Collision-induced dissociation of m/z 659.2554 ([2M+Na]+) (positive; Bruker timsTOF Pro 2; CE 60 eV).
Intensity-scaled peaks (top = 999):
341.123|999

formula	C15H18N4O4
rdbe	9
